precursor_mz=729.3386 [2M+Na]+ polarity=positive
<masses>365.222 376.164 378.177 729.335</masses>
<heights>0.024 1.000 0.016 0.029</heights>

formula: C20H23N3O3
fragments: 376.164 C20H23N3NaO3+
instrument: Bruker timsTOF Pro 2
collision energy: 20 eV
ccs: 279.6
